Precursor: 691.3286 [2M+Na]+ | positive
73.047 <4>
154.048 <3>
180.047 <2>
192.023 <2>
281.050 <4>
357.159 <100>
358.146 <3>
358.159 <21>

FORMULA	C18H23FN2O3
GROUPS	amide; lactam; benzene ring; morpholine; aryl fluoride
SMILES	CC1C(c2cccc(F)c2)OCCN1C(=O)C1CCCC(=O)N1C
NAME	rac-6-[(2R,3R)-2-(3-fluorophenyl)-3-methylmorpholine-4-carbonyl]-1-methylpiperidin-2-one
INSTRUMENT	Bruker timsTOF Pro 2
COLLISION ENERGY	60 eV
CCS	247.9
